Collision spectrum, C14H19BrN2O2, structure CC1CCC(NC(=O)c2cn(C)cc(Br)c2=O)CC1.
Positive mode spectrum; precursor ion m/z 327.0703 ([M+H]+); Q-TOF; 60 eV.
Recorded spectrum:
mz,Int.,label
66.011,2,C4H2O+
78.034,2,C5H4N+
79.042,16,C5H5N+
105.045,3,C6H5N2+
106.030,2,C6H4NO+
106.053,9,C6H6N2+
107.037,18,C6H5NO+
116.934,22,
130.950,26,
134.048,5,C7H6N2O+
144.929,10,
157.960,11,C5H5BrN+
169.960,100,C6H5BrN+
172.924,2,
185.955,18,C6H5BrNO+
212.966,19,C7H6BrN2O+
213.950,74,C7H5BrNO2+
Ion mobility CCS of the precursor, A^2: 173.2
